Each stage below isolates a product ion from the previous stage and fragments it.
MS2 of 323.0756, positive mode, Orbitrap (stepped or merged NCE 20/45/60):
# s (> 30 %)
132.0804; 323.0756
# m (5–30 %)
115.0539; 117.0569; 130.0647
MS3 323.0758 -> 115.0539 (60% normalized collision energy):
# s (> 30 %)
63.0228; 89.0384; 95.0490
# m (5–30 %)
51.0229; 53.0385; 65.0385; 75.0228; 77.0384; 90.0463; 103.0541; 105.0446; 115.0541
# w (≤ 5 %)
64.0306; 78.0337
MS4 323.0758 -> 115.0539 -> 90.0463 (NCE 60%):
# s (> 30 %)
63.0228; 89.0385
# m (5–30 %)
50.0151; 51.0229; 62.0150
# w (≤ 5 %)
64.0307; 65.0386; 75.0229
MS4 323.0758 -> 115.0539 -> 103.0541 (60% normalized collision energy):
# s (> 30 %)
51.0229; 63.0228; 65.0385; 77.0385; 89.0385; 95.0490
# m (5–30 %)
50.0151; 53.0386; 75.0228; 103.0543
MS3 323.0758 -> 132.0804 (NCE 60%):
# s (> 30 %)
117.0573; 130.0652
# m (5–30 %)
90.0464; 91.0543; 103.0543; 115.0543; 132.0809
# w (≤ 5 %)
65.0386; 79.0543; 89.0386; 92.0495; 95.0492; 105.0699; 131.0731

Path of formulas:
C16H14ClF2N2O+ -(C7H7ClF2N2O)-> C9H7+ -(C2H)-> C7H6+
C16H14ClF2N2O+ -(C7H7ClF2N2O)-> C9H7+ -(C)-> C8H7+
C16H14ClF2N2O+ -(C7H4ClF2NO)-> C9H10N+
Precursor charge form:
[M+H]+
Molecular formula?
C16H13ClF2N2O
Molecular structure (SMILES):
O=C(NC1CCc2ncccc2C1)c1cc(F)c(Cl)cc1F
